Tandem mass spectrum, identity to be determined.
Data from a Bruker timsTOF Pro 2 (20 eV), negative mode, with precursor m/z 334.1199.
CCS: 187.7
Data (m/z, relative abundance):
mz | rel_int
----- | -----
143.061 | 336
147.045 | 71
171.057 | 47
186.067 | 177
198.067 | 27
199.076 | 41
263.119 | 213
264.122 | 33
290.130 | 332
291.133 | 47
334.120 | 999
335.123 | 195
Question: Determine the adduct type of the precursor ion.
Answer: [M-H]-
Question: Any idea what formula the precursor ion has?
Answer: C19H16N3O3-
Question: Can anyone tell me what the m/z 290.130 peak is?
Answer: C18H16N3O-
Question: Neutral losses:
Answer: CO2 (carbon dioxide) to 290.130
Question: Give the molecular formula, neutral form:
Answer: C19H17N3O3
Question: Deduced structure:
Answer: c1c(C(=O)NC(Cc2ccccc2)C(=O)O)cnn1-c1ccccc1
